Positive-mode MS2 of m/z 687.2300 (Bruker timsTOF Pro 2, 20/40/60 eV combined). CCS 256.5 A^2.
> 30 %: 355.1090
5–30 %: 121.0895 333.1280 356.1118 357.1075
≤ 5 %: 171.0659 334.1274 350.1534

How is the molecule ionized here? [2M+Na]+. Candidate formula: C17H20N2O3S. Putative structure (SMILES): Cc1cc(C)ccc1NS(=O)(=O)c1ccc(C)c(NC(C)=O)c1.
